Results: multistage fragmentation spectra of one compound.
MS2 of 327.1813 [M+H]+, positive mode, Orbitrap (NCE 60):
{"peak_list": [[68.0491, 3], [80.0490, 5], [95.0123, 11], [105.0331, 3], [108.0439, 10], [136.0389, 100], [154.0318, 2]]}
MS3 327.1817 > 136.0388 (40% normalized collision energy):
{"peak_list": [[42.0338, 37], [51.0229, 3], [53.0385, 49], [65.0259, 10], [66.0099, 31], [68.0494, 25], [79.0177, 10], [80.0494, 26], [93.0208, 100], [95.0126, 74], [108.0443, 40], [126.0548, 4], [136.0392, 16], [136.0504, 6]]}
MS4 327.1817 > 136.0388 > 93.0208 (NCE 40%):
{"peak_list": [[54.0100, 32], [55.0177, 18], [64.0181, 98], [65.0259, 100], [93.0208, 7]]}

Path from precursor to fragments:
C18H23N4O2+ -(C11H17N3)-> C7H6NO2+ -(C2H3O)-> C5H3NO+
{"formula": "C18H22N4O2", "smiles": "COc1ncccc1C(=O)N1C2CCC1CC(n1cc(C)cn1)C2"}
